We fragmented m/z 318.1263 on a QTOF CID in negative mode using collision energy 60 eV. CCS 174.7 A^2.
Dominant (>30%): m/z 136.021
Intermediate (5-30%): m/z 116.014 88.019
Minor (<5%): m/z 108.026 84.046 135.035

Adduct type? [M-H]-. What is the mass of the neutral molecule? 319.1332. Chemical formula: C16H18FN3O3. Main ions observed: 136.021 C7H3FNO-; 116.014 C7H2NO-; 88.019 C6H2N-. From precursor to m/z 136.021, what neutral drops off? C9H14N2O2. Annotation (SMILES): N#Cc1ccc(OCC(=O)NCCCN2CCCC2=O)cc1F. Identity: 2-(4-cyano-3-fluorophenoxy)-N-[3-(2-oxopyrrolidin-1-yl)propyl]acetamide.
